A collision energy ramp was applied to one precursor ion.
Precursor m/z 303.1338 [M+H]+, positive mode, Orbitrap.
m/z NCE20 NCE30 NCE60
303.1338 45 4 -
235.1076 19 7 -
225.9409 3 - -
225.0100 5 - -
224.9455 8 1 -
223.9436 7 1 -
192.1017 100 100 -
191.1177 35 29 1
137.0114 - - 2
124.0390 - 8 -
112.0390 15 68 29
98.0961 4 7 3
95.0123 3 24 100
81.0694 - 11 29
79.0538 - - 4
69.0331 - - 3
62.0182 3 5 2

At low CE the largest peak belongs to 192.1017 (C11H14NO2+); by high CE, 95.0123 (C5H3O2+) is largest.
1. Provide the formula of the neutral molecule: C16H18N2O4
2. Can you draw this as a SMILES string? O=C(NC1CCCCC1NC(=O)c1ccco1)c1ccco1
3. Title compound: N-[2-(2-furoylamino)cyclohexyl]-2-furamide
